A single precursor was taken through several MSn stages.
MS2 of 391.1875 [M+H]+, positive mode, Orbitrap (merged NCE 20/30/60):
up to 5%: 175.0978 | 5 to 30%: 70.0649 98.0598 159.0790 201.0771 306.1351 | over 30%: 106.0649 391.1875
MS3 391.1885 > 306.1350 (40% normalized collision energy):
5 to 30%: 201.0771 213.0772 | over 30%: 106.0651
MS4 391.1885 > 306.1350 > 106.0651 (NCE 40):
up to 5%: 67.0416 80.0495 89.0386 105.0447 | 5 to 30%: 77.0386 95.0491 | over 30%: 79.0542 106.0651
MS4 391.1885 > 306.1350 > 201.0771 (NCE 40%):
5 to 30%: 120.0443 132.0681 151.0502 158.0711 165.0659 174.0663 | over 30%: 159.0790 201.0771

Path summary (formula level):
C21H23N6O2+ -(C4H7NO)-> C17H16N5O+ -(C10H8N4O)-> C7H8N+
C21H23N6O2+ -(C4H7NO)-> C17H16N5O+ -(C7H7N)-> C10H9N4O+
formula	C21H22N6O2
smiles	C1(=O)CCCN1Cc1ccc(NC(=O)NCc2ccc(-n3ccnc3)nc2)cc1
